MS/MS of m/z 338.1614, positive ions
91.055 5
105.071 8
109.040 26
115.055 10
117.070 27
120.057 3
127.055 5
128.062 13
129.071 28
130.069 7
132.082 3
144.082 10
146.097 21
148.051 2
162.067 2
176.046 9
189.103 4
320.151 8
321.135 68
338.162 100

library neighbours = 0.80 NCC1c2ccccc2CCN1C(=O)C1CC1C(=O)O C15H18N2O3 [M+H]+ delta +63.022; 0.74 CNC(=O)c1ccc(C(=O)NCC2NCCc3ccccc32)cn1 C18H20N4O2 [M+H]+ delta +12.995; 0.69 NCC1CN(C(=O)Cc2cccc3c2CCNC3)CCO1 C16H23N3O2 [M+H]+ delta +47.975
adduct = [M+H]+
formula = C18H19N5O2
fragments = 321.135 C18H17N4O2+; 146.097 C10H12N+; 129.071 C10H9+; 117.070 C9H9+; 109.040 C5H5N2O+
neutral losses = H3N (ammonia) to 321.135
smiles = Cn1ccc(-c2cc(C(=O)NCC3Cc4ccccc4CN3)no2)n1
name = 5-(1-methyl-1H-pyrazol-3-yl)-N-[(1,2,3,4-tetrahydroisoquinolin-3-yl)methyl]-1,2-oxazole-3-carboxamide
instrument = Bruker timsTOF Pro 2
collision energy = 20/40/60 eV combined
ccs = 187.3
